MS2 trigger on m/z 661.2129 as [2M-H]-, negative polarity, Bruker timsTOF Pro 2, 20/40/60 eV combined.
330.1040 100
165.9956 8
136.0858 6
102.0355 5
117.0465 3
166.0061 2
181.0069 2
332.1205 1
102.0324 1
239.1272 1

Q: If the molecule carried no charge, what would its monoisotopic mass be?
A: 331.1103
Q: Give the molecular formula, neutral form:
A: C15H17N5O2S
Q: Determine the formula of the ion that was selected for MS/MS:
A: C30H33N10O4S2-
Q: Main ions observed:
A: 165.9956 C7H4NO2S-; 102.0355 C7H4N-
Q: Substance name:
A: 2-{[4-(5-methyl-1H-1,2,4-triazol-3-yl)piperidin-1-yl]sulfonyl}benzonitrile
Q: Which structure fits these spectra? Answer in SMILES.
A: Cc1nc(C2CCN(S(=O)(=O)c3ccccc3C#N)CC2)n[nH]1
